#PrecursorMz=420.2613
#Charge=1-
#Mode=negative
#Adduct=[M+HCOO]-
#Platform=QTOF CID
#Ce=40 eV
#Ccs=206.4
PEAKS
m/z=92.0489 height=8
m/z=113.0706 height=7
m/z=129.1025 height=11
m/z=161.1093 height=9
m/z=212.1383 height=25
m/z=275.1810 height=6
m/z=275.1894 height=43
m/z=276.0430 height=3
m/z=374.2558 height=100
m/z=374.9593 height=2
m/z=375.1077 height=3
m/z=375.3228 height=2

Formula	C20H33N5O2
Smiles	CC(C)C(N)C(=O)NCC(=O)NCC(C)N1CCN(c2ccccc2)CC1
Name	(2S)-2-amino-3-methyl-N-({[2-(4-phenylpiperazin-1-yl)propyl]carbamoyl}methyl)butanamide
